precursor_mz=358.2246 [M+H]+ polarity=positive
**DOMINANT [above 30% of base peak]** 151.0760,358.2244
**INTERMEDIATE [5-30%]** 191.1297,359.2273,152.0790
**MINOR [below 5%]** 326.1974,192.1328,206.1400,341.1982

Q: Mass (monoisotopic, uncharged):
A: 357.2165
Q: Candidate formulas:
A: C14H30F3N5S (-0.2 ppm), C17H32N3O3P (-2.3 ppm), C19H27N5O2 (+2.4 ppm); 29 CHNOPSFCl formulas within 10 ppm
Q: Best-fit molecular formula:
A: C19H27N5O2
Q: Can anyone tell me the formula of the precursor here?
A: C19H28N5O2+
Q: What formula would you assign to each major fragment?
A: 326.1974 C18H24N5O+, 191.1297 C10H15N4+, 151.0760 C9H11O2+
Q: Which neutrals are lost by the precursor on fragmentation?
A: CH4O (methanol) to 326.1974
Q: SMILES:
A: CNc1cc(N2CCCC2CNCc2ccc(OC)c(OC)c2)ncn1
Q: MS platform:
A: Bruker timsTOF Pro 2
Q: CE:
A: 20 eV
Q: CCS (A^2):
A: 187.2
